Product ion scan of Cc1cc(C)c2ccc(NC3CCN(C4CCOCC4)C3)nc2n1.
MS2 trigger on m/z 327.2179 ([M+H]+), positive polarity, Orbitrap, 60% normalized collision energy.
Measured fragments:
dominant (> 30 %): 198.1025 [C12H12N3+]; 226.1340 [C14H16N3+]
intermediate (5–30 %): 70.0650 [C4H8N+]; 214.1339 [C13H16N3+]; 174.1025 [C10H12N3+]; 327.2178 [C19H27N4O+]; 110.0962 [C7H12N+]; 243.1605 [C14H19N4+]
